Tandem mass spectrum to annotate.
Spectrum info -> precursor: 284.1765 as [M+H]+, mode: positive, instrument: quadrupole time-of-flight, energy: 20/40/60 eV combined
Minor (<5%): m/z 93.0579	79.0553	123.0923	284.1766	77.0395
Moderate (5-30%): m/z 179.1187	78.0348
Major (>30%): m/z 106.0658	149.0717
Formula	C17H21N3O
Smiles	CC(C(=O)NCCc1ccccn1)C(N)c1ccccc1
